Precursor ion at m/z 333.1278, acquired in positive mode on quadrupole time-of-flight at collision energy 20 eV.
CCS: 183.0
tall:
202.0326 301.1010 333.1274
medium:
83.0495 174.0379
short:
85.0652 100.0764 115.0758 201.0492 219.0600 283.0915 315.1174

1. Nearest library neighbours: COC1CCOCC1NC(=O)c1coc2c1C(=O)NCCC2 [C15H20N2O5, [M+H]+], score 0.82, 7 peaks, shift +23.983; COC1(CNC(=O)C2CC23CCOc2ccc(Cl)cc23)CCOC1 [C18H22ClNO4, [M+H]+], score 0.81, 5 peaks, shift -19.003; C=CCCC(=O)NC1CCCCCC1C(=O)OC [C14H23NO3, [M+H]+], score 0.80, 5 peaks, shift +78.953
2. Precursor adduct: [M+H]+
3. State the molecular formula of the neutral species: C17H20N2O3S
4. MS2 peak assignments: 301.1010 C16H17N2O2S+; 202.0326 C11H8NOS+; 174.0379 C10H8NS+
5. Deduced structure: COC1CCOCC1NC(=O)Cc1csc(-c2ccccc2)n1
